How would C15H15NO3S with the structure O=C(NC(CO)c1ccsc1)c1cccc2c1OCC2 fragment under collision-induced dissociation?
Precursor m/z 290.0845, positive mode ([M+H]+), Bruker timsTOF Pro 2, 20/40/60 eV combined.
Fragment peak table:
mass	Relative intensity	ion
147.0449	100	C9H7O2+
164.0714	60	C9H10NO2+
91.0552	15	C7H7+
99.0271	12	C5H7S+
127.0220	11	C6H7OS+
85.0114	8	C4H5S+
290.0847	3	C15H16NO3S+
97.0113	2	C5H5S+
119.0497	2	C8H7O+
